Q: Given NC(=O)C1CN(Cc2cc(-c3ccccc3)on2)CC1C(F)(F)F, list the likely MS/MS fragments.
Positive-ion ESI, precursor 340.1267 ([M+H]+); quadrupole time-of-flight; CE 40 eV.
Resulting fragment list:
m/z (Th): 103.036,130.046,137.021,138.053,150.053,151.037,166.048,178.048,195.075
Rel. Int.: 2,3,2,15,5,2,54,28,100
Collision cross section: 177.4
